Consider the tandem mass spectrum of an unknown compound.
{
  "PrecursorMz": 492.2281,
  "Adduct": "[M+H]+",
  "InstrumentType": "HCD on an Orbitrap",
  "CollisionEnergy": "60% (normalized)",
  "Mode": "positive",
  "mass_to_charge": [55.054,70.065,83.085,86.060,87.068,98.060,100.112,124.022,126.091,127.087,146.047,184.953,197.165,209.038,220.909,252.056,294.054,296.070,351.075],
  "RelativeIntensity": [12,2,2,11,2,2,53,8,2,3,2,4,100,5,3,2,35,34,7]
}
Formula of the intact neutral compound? C23H33N5O5S
Substance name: N-[3-(AZEPAN-1-YL)BUTYL]-5-[4-(MORPHOLINE-4-SULFONYL)PHENYL]-1,3,4-OXADIAZOLE-2-CARBOXAMIDE
Elucidated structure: CC(CCNC(=O)c1nnc(-c2ccc(S(=O)(=O)N3CCOCC3)cc2)o1)N1CCCCCC1
